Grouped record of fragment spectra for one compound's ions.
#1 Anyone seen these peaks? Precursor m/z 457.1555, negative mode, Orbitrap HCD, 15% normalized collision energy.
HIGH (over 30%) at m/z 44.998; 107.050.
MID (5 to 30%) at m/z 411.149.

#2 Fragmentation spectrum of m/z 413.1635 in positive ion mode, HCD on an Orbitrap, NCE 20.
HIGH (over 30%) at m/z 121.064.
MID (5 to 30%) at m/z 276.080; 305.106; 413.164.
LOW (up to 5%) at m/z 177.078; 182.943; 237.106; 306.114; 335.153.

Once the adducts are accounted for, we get 412.1573 from 457.1555 as [M+HCOO]-; 412.1562 from 413.1635 as [M+H]+.
1. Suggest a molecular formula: C21H24N4O3S
2. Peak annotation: from the [M+HCOO]- precursor, 411.149 C21H23N4O3S-; 107.050 C7H7O-
3. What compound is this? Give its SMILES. COc1ccc(CNC(=O)CSc2nnc(COc3ccccc3C)n2C)cc1
